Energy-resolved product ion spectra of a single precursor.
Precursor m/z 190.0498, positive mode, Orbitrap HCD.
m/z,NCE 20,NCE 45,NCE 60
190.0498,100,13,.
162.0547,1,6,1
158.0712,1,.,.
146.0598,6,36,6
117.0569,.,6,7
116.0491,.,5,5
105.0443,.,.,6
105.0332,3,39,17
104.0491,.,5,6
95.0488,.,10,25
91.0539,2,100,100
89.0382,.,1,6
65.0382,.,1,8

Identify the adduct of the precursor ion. [M+H]+
Assigned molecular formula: C10H7NO3
SMILES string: c1ccc(-c2ncc(C(=O)O)o2)cc1
